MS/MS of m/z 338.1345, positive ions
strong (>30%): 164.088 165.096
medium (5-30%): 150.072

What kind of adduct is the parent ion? [M+H]+. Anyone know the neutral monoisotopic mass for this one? 337.1260. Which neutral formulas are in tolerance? C14H25FNO3PS (-1.4 ppm), C15H25ClFNO2S (-1.9 ppm), C16H20FN3O2S (+3.6 ppm); 58 CHNOPSFCl formulas within 10 ppm. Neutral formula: C16H20FN3O2S. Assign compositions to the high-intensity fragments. 164.088 C10H11FN+; 150.072 C9H9FN+. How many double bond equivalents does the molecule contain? 8. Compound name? 5-fluoro-8-methyl-1-{[1-(propan-2-yl)-1H-imidazol-4-yl]sulfonyl}-1,2,3,4-tetrahydroquinoline. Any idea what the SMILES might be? Cc1ccc(F)c2c1N(S(=O)(=O)c1cn(C(C)C)cn1)CCC2. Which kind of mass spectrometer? Bruker timsTOF Pro 2. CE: 40 eV. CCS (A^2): 174.0.
